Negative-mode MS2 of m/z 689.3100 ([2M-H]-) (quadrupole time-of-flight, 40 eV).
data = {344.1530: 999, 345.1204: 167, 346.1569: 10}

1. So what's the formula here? C20H19N5O
